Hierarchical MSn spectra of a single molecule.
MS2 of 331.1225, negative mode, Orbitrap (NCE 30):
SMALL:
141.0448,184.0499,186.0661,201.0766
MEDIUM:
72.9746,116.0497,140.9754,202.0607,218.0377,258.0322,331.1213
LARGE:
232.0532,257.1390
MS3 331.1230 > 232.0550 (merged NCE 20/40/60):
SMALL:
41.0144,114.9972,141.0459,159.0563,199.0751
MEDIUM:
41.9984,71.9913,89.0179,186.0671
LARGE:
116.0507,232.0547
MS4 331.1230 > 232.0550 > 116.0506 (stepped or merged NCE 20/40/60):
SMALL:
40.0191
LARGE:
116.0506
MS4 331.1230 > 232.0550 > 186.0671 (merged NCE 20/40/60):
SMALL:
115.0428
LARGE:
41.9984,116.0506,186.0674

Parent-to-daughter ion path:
C16H19N4O2S- -(C5H9NO)-> C11H10N3OS- -(CH2S)-> C10H8N3O-
Which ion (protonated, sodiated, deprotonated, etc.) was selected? [M-H]-. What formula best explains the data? C16H20N4O2S. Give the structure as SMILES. c1(-c2ccccc2)c(N)[nH]c(SCC(=O)NC(C)(C)C)nc1=O.
